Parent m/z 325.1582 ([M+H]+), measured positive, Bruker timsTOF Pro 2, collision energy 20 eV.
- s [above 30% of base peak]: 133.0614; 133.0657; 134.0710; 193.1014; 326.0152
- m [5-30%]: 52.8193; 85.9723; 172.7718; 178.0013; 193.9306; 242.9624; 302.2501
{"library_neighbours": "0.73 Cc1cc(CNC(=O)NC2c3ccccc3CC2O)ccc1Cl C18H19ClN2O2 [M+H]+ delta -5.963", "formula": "C16H24N2O3S", "fragments": "134.0710 C9H10O+, 133.0657 C9H9O+", "rdbe": "6", "smiles": "CN(C1CCCCC1)S(=O)(=O)NC1CCc2c(O)cccc21"}
